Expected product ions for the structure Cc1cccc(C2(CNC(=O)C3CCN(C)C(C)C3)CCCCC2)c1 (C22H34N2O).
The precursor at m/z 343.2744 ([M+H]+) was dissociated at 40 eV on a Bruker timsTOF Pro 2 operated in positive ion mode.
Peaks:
{"mass": [140.1075,105.0704,112.1125,83.0860,343.2751], "rel": [100,12,6,5,5]}
